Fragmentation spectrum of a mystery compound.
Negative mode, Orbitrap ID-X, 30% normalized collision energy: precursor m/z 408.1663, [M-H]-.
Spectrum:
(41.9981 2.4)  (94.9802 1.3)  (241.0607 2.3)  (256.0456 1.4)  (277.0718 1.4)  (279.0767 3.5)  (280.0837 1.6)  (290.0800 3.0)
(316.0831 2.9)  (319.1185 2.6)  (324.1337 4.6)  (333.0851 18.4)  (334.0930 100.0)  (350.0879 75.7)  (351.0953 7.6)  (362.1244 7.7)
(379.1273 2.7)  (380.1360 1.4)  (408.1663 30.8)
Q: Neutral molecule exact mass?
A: 409.1750
Q: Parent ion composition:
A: C21H22N5O4-
Q: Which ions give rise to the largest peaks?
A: 362.1244 C19H16N5O3-, 351.0953 C17H13N5O4-, 350.0879 C17H12N5O4-, 334.0930 C17H12N5O3-
Q: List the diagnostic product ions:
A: 41.9981 = cyanate
Q: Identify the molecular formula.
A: C21H23N5O4
Q: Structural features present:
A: amide, aniline nitrogen, benzene ring
Q: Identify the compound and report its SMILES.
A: CCOc1cc(Nc2nc(=O)[nH]nc2C)c(OCC)cc1NC(=O)c1ccccc1
